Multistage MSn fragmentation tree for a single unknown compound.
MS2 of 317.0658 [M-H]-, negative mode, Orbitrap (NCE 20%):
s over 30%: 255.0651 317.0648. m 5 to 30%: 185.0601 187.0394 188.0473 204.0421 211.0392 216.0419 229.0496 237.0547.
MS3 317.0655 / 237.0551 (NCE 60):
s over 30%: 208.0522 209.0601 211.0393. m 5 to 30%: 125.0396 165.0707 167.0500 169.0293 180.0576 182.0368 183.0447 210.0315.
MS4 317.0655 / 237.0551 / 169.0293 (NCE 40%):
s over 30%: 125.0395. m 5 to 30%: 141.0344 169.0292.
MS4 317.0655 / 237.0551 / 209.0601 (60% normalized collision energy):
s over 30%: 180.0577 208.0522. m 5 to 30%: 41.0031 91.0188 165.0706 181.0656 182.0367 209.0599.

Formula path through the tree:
C16H13O7-, minus CH4O4 gives C15H9O3-, minus C4H4O gives C11H5O2-
C16H13O7-, minus CH4O4 gives C15H9O3-, minus CO gives C14H9O2-
1. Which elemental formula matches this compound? C16H14O7
2. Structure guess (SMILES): CC1OC(CC(=O)O)CC23OC12C(=O)c1c(O)cccc1C3=O
3. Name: Nanaomycin E
